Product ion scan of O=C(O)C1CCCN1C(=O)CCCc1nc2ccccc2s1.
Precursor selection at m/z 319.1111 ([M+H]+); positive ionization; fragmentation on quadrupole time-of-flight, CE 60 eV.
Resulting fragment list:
m/z | INTENSITY [%]
:--- | :---
104.051 | 4
109.011 | 30
136.022 | 8
143.073 | 4
148.022 | 61
162.038 | 11
175.046 | 3
176.053 | 100
Ion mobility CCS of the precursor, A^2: 170.9
